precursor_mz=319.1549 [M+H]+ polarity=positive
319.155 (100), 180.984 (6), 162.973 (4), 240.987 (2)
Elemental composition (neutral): C19H18N4O
Which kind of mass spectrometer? Orbitrap ID-X
Energy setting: 20% (normalized)
